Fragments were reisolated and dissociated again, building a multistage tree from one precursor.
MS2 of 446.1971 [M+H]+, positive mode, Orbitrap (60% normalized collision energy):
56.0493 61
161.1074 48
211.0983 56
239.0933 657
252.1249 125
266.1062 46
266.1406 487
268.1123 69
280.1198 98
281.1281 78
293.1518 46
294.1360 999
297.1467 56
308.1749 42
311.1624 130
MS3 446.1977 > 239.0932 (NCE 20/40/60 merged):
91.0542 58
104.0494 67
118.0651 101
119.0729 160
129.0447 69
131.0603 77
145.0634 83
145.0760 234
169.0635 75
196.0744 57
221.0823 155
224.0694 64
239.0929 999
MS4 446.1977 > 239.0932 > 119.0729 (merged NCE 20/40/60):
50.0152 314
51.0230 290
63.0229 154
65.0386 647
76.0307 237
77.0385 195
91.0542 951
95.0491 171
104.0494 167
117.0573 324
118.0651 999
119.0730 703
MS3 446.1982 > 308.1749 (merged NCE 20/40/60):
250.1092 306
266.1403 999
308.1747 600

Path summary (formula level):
C20H28N7O3S+ -(C7H17N3O2S)-> C13H11N4O+ -(C5H2N3O)-> C8H9N+
1. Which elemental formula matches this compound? C20H27N7O3S
2. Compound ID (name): Cerdulatinib
3. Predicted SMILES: c1(Nc2ncc(C(N)=O)c(NC3CC3)n2)ccc(N2CCN(S(=O)(=O)CC)CC2)cc1
